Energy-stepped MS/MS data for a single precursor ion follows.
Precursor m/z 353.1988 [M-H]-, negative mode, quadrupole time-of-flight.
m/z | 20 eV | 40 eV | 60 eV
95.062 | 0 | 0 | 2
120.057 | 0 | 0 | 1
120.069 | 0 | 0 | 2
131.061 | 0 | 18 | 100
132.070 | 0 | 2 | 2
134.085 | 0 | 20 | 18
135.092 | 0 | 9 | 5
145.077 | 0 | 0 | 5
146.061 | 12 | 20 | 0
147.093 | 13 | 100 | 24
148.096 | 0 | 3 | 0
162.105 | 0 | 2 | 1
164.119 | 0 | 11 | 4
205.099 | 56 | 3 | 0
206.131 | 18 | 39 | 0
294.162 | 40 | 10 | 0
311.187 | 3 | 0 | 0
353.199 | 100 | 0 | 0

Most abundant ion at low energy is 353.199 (C20H25N4O2-); at high energy it is 131.061 (C8H7N2-).
Assign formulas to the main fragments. 294.162 C18H20N3O-; 206.131 C11H16N3O-; 205.099 C11H13N2O2-; 164.119 C9H14N3-; 147.093 C9H11N2-; 146.061 C9H8NO-; 134.085 C8H10N2-; 131.061 C8H7N2-. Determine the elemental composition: C20H26N4O2. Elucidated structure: CC(=O)NC(CC(=O)N1CCCC1c1c(C)n[nH]c1C)c1ccccc1.
